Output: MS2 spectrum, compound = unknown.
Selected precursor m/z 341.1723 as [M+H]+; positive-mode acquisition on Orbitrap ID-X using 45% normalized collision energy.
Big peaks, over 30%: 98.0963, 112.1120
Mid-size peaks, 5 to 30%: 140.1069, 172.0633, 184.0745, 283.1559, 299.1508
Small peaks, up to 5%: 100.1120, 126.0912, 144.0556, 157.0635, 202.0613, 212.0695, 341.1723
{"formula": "C17H20N6O2", "smiles": "CC1CCCN(C(=O)Cn2c(-c3nonc3N)nc3ccccc32)C1", "name": "4-{1-[2-(3-methylpiperidin-1-yl)-2-oxoethyl]-1H-benzimidazol-2-yl}-1,2,5-oxadiazol-3-amine"}
